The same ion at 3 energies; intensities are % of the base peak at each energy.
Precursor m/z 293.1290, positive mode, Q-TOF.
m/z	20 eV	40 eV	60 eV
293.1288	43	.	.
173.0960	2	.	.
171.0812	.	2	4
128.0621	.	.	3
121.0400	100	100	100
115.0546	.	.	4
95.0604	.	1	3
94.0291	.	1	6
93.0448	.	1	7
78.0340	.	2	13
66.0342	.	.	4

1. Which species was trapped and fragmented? [M+H]+
2. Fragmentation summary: 121.0400 C6H5N2O+, 78.0340 C5H4N+
3. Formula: C18H16N2O2
4. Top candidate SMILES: O=C(Cc1coc2cc3c(cc12)CCC3)Nc1cccnc1
